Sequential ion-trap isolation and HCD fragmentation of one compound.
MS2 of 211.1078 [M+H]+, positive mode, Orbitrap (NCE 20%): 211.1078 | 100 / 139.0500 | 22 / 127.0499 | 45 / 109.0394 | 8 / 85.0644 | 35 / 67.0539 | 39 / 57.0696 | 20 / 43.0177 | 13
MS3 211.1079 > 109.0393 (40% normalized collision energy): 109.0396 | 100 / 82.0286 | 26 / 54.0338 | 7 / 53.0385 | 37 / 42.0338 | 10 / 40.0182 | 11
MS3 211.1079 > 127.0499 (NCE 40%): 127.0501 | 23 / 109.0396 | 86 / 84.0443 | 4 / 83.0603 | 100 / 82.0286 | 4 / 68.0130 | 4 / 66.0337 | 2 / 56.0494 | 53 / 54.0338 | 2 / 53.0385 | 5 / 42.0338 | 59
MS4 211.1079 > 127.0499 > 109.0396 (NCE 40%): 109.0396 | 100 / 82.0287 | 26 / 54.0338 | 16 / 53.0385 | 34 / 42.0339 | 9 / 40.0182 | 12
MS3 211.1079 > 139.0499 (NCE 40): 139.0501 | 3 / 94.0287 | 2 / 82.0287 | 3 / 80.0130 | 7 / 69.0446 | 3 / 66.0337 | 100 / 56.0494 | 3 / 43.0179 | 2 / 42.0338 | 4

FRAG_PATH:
C10H15N2O3+ -(C5H10O2)-> C5H5N2O+
C10H15N2O3+ -(C5H8O)-> C5H7N2O2+ -(H2O)-> C5H5N2O+
C10H15N2O3+ -(C4H8O)-> C6H7N2O2+
Based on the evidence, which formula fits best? C10H14N2O3. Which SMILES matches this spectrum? C1(n2ncc(C(=O)O)c2C)CCOCC1.
